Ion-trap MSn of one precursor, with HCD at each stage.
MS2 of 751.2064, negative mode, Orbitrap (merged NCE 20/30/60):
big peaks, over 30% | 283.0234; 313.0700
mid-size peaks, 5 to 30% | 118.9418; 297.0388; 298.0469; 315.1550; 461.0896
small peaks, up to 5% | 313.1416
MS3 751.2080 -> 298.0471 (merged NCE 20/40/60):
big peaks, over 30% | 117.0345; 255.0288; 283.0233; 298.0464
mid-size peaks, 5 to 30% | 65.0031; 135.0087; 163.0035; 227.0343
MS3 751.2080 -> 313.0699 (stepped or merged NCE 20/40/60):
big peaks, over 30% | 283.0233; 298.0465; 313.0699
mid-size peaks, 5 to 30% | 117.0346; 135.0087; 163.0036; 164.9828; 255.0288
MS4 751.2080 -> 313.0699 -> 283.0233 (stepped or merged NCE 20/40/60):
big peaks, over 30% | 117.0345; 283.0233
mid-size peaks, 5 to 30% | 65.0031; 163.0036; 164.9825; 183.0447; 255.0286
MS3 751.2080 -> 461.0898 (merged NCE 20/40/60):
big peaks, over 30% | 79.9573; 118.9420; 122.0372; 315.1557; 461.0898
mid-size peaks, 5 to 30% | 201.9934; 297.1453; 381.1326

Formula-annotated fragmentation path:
C34H39O19- -(C18H29O13)-> C16H10O6-
C34H39O19- -(C17H26O13)-> C17H13O6- -(C2H6)-> C15H7O6-
C34H39O19- -(C9H22O10)-> C25H17O9-
Adduct	[M+HCOO]-
Formula	C33H38O17
Class	Flavonoid glycosides
Name	Isolinariinn C
Smiles	COc1ccc(-c2cc(=O)c3c(O)c(OC)c(OC4OC(COC5OC(C)C(O)C(OC(C)=O)C5OC(C)=O)C(O)C(O)C4O)cc3o2)cc1
